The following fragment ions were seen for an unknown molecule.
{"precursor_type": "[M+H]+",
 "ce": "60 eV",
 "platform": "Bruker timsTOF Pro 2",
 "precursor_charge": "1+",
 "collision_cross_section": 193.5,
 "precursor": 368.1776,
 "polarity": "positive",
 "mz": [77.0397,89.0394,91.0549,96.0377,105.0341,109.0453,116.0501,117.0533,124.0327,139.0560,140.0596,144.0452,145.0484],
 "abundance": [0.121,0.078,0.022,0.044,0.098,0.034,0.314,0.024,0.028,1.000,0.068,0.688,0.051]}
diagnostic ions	109.0453 = fluorobenzyl
formula	C21H22FN3O2
groups	amide, methoxy, tertiary amine, benzene ring, indole, piperazine, aryl fluoride
smiles	COc1ccc(CN2CCN(C(=O)c3c[nH]c4ccccc34)CC2)cc1F
